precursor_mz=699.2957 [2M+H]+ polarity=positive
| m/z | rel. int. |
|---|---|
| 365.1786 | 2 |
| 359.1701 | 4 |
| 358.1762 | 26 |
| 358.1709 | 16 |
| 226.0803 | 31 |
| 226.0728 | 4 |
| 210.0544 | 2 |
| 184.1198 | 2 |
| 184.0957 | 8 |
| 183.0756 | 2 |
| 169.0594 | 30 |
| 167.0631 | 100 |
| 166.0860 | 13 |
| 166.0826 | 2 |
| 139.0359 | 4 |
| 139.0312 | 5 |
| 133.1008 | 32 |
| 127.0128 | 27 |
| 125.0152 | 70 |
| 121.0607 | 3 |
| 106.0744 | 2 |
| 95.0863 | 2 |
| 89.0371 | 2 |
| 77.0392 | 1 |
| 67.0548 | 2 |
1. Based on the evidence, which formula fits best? C19H24ClNO3
2. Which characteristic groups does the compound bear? carboxylic acid; amide; benzene ring; aryl chloride
3. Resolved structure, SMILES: OC(=O)C1CC2(C1)CC(C(=O)NC(c1ccc(Cl)cc1)C(C)C)C2
4. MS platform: Bruker timsTOF Pro 2
5. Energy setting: 60 eV
6. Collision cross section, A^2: 251.3
